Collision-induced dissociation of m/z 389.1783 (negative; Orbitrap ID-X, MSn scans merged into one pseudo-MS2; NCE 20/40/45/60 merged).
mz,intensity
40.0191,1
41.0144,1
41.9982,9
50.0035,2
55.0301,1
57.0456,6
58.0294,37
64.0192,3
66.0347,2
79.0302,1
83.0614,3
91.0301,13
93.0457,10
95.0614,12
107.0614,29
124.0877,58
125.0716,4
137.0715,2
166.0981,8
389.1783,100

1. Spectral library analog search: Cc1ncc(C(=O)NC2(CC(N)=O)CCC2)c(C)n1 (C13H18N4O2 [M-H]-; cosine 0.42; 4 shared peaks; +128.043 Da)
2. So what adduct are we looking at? [M-H]-
3. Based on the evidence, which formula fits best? C23H23FN4O
4. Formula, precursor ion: C23H22FN4O-
5. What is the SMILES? Cn1cc(CCNC(=O)CCc2c(-c3ccccc3)[nH]c3ccc(F)cc23)cn1
